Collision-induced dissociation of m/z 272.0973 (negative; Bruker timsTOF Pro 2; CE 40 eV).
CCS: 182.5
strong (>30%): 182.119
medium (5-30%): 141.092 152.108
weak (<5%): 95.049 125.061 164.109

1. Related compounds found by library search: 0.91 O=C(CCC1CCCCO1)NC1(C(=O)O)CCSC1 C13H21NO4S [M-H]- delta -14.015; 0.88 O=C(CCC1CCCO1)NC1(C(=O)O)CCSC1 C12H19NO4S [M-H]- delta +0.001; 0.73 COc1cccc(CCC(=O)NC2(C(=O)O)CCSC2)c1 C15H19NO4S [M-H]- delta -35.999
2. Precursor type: [M-H]-
3. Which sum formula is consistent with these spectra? C12H19NO4S
4. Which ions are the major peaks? 182.119 C10H16NO2-, 152.108 C9H14NO-, 125.061 C7H9O2-, 95.049 C6H7O-
5. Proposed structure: O=C(CC1CCCCO1)NC1(C(=O)O)CCSC1
